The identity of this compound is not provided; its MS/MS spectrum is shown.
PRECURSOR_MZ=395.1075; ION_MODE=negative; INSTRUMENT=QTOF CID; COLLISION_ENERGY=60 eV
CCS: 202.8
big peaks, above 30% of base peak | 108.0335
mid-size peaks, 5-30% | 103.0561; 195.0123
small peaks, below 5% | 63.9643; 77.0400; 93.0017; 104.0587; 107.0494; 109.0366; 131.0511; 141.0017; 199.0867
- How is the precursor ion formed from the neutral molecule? [M-H]-
- Give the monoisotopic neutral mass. 396.1144
- Which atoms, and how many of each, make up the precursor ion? C21H19N2O4S-
- Main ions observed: 195.0123 C9H7O3S-; 141.0017 C6H5O2S-; 108.0335 C5H4N2O-; 93.0017 C2H5O2S-; 63.9643 O2S-
- What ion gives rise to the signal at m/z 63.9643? O2S-
- Anyone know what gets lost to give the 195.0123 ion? C12H12N2O
- Empirical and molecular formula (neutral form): C21H20N2O4S
- Anyone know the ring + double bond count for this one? 13
- Which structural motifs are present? amide; benzene ring; pyridine
- Any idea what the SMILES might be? CCS(=O)(=O)c1ccccc1C(=O)Nc1ccc(Oc2ccc(C)cc2)nc1
